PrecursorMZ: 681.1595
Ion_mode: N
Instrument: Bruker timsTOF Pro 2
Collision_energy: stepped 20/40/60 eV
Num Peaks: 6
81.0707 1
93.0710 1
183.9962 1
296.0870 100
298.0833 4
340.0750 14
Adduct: [2M-H]-
Formula: C16H17ClFNO4
Precursor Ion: C32H33Cl2F2N2O8-
Name: 2-(4-chloro-3-fluorophenyl)-2-({6-oxaspiro[2.5]octan-1-yl}formamido)acetic acid
Smiles: O=C(O)C(NC(=O)C1CC12CCOCC2)c1ccc(Cl)c(F)c1
